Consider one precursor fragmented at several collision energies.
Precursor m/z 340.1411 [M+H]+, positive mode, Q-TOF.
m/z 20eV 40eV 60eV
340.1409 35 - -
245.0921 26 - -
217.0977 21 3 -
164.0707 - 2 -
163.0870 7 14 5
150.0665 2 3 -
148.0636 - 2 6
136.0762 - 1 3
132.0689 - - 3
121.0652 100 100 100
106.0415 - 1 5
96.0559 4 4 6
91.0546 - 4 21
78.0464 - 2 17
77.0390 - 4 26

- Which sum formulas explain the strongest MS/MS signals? 245.0921 C13H13N2O3+, 217.0977 C12H13N2O2+, 163.0870 C9H11N2O+, 121.0652 C8H9O+, 91.0546 C7H7+, 78.0464 C6H6+, 77.0390 C6H5+
- Best-fit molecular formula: C17H17N5O3
- Which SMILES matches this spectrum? c1(C2CC(=O)N(c3cn[nH]c3)C2)nc(Cc2ccc(OC)cc2)no1
